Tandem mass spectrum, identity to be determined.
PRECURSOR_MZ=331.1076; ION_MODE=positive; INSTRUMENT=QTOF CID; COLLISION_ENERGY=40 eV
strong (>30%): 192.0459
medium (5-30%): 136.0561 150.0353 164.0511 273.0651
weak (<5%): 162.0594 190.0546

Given [M+H]+, one obtains M = 331.1076 - 1.0073 = 330.1003 Da.
formula_candidates=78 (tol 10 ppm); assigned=C15H14F4N2O2; error=+3.6 ppm; rdbe=8
The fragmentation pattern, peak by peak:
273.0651 C12H9F4N2O+, loss of C3H6O
192.0459 C10H7FNO2+, loss of C5H8F3N
164.0511 C9H7FNO+, loss of C6H8F3NO
150.0353 C8H5FNO+, loss of C7H10F3NO
136.0561 C8H7FN+, loss of C7H8F3NO2
Substructure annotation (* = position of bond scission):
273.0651 *Nc1cc(F)c(C(=O)N(CC=C)CC(F)(F)F)cc1*
192.0459 *C(=O)c1cc2c(cc1F)NC(=O)CC2
164.0511 *c1cc2c(cc1F)NC(=O)CC2
Assigned: 7-fluoro-2-oxo-N-(prop-2-en-1-yl)-N-(2,2,2-trifluoroethyl)-1,2,3,4-tetrahydroquinoline-6-carboxamide / C15H14F4N2O2 / C=CCN(CC(F)(F)F)C(=O)c1cc2c(cc1F)NC(=O)CC2
